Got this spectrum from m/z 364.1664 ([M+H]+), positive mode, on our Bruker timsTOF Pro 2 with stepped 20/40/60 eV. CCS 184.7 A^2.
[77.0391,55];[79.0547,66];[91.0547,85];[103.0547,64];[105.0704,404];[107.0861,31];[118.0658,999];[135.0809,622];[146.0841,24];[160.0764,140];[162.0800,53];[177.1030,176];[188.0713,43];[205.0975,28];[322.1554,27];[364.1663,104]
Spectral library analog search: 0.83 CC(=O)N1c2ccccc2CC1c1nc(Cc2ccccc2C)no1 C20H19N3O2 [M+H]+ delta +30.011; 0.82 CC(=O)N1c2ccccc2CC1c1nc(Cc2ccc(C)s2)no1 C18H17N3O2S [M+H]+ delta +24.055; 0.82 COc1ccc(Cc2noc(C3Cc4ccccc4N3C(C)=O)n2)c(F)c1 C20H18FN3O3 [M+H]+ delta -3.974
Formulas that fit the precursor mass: C13H23ClFN7O2 (+1.5 ppm), C21H21N3O3 (+2.3 ppm), C11H28ClFN5O3P (-3.1 ppm), C19H20F3N3O (+9.0 ppm); 68 CHNOPSFCl formulas within 10 ppm
What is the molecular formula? C21H21N3O3
Precursor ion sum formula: C21H22N3O3+
Fragmentation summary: 135.0809 C9H11O+, 118.0658 C8H8N+, 105.0704 C8H9+
Neutral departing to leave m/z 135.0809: C12H11N3O2
What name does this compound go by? 1-[(2S)-2-{3-[(2-methoxy-5-methylphenyl)methyl]-1,2,4-oxadiazol-5-yl}-2,3-dihydro-1H-indol-1-yl]ethan-1-one
Proposed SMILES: COc1ccc(C)cc1Cc1noc(C2Cc3ccccc3N2C(C)=O)n1
